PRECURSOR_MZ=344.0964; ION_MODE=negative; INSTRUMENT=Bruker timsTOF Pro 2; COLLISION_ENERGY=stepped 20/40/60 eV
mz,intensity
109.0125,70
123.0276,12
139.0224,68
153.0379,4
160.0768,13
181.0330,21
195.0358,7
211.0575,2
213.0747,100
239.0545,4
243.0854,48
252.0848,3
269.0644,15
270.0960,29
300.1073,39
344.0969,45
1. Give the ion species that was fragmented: [M-H]-
2. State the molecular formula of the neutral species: C18H19NO4S
3. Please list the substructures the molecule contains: carboxylic acid, amide, benzene ring, thiophene
4. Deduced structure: Cc1ccc(CN(CC(=O)O)C(=O)c2cc3c(s2)CCOC3)cc1
